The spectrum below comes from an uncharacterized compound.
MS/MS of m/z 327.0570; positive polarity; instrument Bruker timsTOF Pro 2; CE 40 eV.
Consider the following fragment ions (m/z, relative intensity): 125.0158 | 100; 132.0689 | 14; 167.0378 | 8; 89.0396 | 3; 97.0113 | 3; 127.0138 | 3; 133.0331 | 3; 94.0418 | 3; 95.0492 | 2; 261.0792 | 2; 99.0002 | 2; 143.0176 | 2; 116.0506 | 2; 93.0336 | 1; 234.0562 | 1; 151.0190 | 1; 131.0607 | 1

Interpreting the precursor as [M+H]+ gives M = 327.0570 - 1.0073, i.e. 326.0497 Da.
Even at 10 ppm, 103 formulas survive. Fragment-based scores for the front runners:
C9H12F2N4O5S +0.2 ppm, 100%
C10H16FN2O5PS -1.3 ppm, 100%
C14H15ClN2O3S +1.6 ppm, 99%
C13H15N2O4PS +2.2 ppm, 100%
Explained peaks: C14H15ClN2O3S ties C9H12F2N4O5S. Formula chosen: C14H15ClN2O3S (+1.6 ppm, RDBE 8).
Interpreting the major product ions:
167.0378 C8H8ClN2+, loss of C6H8O3S
132.0689 C8H8N2+, loss of C6H8ClO3S
125.0158 C7H6Cl+, loss of C7H10N2O3S; chlorobenzyl
89.0396 C7H5+, loss of C7H11ClN2O3S
Rough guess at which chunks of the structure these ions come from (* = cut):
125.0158 *Cc1ccccc1Cl
89.0396 *Cc1ccccc1*
Hence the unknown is O=S1(=O)CCCC(c2nc(Cc3ccccc3Cl)no2)C1, corresponding to C14H15ClN2O3S.
